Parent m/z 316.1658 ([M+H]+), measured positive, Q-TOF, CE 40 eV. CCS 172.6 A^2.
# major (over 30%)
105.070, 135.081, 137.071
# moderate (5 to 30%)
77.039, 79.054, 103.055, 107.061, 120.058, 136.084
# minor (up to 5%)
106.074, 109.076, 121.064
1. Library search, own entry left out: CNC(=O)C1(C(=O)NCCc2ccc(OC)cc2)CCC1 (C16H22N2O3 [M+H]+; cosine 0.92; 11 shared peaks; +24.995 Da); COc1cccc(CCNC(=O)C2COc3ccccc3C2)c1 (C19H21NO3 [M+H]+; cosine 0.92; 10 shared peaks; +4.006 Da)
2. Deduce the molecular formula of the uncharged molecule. C17H21N3O3
3. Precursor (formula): C17H22N3O3+
4. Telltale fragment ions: 77.039 = phenyl
5. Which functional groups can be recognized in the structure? amide, methoxy, benzene ring, pyrazole
6. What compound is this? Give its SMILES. COc1ccc(CCNC(=O)Cn2cc3c(n2)CCOC3)cc1
